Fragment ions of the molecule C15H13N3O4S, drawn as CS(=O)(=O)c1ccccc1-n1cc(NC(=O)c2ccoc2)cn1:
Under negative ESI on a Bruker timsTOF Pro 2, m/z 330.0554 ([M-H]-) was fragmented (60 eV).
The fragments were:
63.9634   49 O2S-
78.9866   57 CH3O2S-
92.0508   19
102.0361   100
107.0381   17
128.0379   22
129.0465   96
136.0222   17
140.0395   17
156.0308   74
157.0400   38
167.0619   47
CCS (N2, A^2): 177.6
